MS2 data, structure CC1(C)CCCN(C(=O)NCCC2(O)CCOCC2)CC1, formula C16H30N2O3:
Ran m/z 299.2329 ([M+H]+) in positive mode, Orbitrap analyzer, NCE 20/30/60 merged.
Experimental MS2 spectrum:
55.054=6
57.070=3
67.054=3
69.070=32
81.070=3
84.081=7
98.096=5
109.101=3
112.076=6
112.112=7
126.128=3
128.143=3
137.096=3
154.123=100
171.149=8
183.149=13
251.212=2
263.212=5
281.222=54
299.233=6
